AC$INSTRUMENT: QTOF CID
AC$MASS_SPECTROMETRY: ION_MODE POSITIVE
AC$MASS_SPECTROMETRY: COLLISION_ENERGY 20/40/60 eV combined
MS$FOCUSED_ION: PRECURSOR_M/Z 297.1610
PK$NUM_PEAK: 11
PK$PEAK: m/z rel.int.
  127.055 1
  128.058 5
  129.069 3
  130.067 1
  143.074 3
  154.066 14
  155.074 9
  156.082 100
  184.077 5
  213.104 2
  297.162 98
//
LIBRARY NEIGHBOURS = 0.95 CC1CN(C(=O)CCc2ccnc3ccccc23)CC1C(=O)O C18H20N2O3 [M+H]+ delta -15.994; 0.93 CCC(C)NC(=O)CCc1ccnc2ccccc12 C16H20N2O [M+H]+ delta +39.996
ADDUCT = [M+H]+
NEUTRAL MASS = 296.1525
FORMULA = C18H20N2O2
GROUPS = amide, alcohol, benzene ring, pyridine
SMILES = C1N(C(=O)CCc2ccnc3ccccc23)CC1(O)C1CC1
